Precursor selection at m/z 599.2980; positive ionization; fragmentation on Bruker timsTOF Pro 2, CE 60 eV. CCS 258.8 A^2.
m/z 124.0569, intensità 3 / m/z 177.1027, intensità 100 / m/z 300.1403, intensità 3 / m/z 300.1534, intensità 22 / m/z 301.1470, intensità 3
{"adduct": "[2M+H]+", "formula": "C14H19F2N3O2", "fragments": "177.1027 C10H13N2O+", "groups": "amide; alcohol; pyrazole", "smiles": "O=C(c1cc(C2CCCCC2)n[nH]1)N1CC(O)(C(F)F)C1"}
